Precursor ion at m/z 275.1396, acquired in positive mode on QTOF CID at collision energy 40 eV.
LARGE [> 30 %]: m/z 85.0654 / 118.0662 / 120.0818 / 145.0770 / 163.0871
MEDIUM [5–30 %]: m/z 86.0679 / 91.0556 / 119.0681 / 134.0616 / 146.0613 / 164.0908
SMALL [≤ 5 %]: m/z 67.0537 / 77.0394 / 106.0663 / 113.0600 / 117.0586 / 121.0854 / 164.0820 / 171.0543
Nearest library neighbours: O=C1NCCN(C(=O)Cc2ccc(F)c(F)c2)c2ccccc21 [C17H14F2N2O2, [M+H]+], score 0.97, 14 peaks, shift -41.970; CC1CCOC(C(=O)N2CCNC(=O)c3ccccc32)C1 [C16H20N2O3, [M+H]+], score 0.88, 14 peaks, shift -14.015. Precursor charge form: [M+H]+. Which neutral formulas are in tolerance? C15H18N2O3 (+2.1 ppm), C13H23O4P (-3.9 ppm), C14H23ClO3 (-4.6 ppm), C11H22F3O2P (+5.0 ppm), C13H15FN6 (-6.9 ppm); 18 CHNOPSFCl formulas within 10 ppm. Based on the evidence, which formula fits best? C15H18N2O3. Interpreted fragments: 163.0871 C9H11N2O+; 146.0613 C9H8NO+; 145.0770 C9H9N2+; 134.0616 C8H8NO+; 120.0818 C8H10N+; 118.0662 C8H8N+; 85.0654 C5H9O+; 67.0537 C5H7+. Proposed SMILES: CC1CCOC1C(=O)N1CCNC(=O)c2ccccc21.
